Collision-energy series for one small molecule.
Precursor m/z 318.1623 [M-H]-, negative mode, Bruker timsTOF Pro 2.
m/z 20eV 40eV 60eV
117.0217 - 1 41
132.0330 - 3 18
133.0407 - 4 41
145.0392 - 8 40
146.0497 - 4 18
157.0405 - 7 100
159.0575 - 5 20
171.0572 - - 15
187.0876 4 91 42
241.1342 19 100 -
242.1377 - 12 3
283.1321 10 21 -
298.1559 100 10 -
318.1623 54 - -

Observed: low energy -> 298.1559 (C17H20N3O2-) base peak; high energy -> 157.0405 (C9H5N2O-) base peak.
Question: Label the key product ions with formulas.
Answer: 298.1559 C17H20N3O2-; 283.1321 C16H17N3O2-; 241.1342 C15H17N2O-; 187.0876 C11H11N2O-; 157.0405 C9H5N2O-; 145.0392 C8H5N2O-; 133.0407 C7H5N2O-; 132.0330 C7H4N2O-
Question: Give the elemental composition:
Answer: C17H22FN3O2
Question: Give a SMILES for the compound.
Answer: CN1C(=O)CCCC1C(=O)Nc1c(F)cccc1N1CCCC1
